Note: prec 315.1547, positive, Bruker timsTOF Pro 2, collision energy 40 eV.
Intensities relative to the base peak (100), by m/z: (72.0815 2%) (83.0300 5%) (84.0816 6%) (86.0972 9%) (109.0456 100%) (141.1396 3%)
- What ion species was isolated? [M+H]+
- Neutral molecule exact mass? 314.1464
- Determine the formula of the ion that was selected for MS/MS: C15H24FN2O2S+
- Main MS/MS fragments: 109.0456 C7H6F+; 86.0972 C5H12N+; 84.0816 C5H10N+
- What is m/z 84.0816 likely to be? C5H10N+
- Which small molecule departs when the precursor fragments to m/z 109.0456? C8H18N2O2S
- Substructure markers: 109.0456 = fluorobenzyl
- Molecular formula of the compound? C15H23FN2O2S
- Unsaturation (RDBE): 5
- What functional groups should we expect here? tertiary amine; sulfonamide; benzene ring; aryl fluoride
- Propose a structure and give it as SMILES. CCN1CCCN(S(=O)(=O)Cc2cccc(F)c2)C(C)C1
